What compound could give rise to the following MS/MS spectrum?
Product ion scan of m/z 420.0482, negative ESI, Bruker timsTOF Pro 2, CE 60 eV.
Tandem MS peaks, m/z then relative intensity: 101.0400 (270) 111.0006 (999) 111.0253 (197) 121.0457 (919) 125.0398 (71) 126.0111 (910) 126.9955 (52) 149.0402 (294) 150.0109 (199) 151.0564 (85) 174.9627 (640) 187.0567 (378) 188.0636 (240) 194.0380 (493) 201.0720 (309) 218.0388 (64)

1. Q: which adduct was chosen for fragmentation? [M-H]-
2. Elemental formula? C20H17ClFNO4S
3. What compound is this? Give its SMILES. Cc1c(CNC(=O)C2(S(=O)(=O)c3ccc(Cl)cc3)CC2)oc2ccc(F)cc12
